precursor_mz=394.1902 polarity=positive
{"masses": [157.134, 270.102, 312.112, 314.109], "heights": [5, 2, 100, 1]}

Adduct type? [M+H]+. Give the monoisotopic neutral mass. 393.1819. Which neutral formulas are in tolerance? C18H27N5O3S (-1.4 ppm), C20H28ClN3O3 (+2.6 ppm), C15H25F6N3O2 (-5.5 ppm), C10H28FN7O6S (+6.0 ppm), C15H31N5O3S2 (-9.9 ppm); 81 CHNOPSFCl formulas within 10 ppm. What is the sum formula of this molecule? C20H28ClN3O3. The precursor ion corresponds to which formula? C20H29ClN3O3+. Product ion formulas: 312.112 C14H19ClN3O3+; 157.134 C8H17N2O+. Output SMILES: CC(=O)N1CCC(CNC(=O)c2cnc(OC3CCCCC3)c(Cl)c2)CC1. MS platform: Bruker timsTOF Pro 2. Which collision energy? 20 eV. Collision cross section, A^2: 206.0.
